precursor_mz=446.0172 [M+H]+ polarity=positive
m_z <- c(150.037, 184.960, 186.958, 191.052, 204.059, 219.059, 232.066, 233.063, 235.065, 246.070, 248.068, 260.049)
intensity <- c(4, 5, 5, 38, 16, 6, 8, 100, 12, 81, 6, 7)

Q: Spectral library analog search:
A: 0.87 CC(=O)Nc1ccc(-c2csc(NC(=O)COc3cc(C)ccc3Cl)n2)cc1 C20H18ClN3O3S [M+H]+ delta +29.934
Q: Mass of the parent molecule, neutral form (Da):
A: 445.0096
Q: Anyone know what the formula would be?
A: C19H16BrN3O3S
Q: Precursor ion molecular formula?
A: C19H17BrN3O3S+
Q: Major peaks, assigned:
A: 260.049 C12H10N3O2S+, 246.070 C12H12N3OS+, 219.059 C11H11N2OS+, 204.059 C10H10N3S+, 184.960 C7H6BrO+
Q: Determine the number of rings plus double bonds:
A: 13
Q: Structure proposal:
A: CC(=O)Nc1ccc(-c2csc(NC(=O)COc3ccc(Br)cc3)n2)cc1
Q: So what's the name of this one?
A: 2-(4-bromophenoxy)-N-[4-(4-acetamidophenyl)-1,3-thiazol-2-yl]acetamide
Q: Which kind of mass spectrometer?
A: Bruker timsTOF Pro 2
Q: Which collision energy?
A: 40 eV
Q: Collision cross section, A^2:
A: 208.9
